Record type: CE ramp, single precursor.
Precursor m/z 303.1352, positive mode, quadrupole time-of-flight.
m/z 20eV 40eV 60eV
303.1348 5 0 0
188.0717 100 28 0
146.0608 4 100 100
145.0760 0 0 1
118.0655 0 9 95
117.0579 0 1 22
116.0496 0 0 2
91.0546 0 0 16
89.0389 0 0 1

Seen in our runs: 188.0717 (C11H10NO2+) tops the low-energy scan, 146.0608 (C9H8NO+) tops the high-energy scan.
1. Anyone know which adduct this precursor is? [M+H]+
2. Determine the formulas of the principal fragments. 188.0717 C11H10NO2+; 146.0608 C9H8NO+; 118.0655 C8H8N+; 117.0579 C8H7N+; 91.0546 C7H7+
3. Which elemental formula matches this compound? C16H18N2O4
4. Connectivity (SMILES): CC(=O)N1CCc2cc(C(=O)NC3CC(C(=O)O)C3)ccc21
5. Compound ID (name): (1s,3s)-3-(1-acetyl-2,3-dihydro-1H-indole-5-amido)cyclobutane-1-carboxylic acid
